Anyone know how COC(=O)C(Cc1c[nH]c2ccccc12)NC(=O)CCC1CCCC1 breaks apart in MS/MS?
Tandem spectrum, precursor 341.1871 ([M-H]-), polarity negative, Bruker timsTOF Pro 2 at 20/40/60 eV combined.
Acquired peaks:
136.1138 4
152.1082 9
180.1031 100
212.1291 56
341.1876 12
Ion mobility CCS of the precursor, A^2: 181.3
